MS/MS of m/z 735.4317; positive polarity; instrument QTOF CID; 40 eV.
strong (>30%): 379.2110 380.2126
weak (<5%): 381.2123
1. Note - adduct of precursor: [2M+Na]+
2. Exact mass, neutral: 356.2212
3. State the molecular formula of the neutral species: C20H28N4O2
